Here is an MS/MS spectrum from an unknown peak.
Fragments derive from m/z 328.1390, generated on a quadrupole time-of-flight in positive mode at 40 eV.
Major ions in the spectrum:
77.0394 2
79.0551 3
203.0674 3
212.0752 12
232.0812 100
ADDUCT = [M+H]+
FRAGMENTS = 232.0812 C8H9F3N5+
FORMULA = C14H16F3N5O
RDBE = 8
SMILES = Cc1c(NC2C=CC(CO)C2)nn2c(C(F)(F)F)nnc2c1C
